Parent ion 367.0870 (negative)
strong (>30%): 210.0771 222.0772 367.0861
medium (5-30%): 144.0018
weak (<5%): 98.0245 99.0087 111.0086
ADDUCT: [M-H]-
FORMULA: C17H18ClFN2O4
PRECURSOR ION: C17H17ClFN2O4-
RDBE: 9
SMILES: O=C(O)CC1CC(NC(=O)C2CC(=O)N(c3ccc(Cl)c(F)c3)C2)C1
INSTRUMENT: Bruker timsTOF Pro 2
COLLISION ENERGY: 20 eV
CCS: 196.6
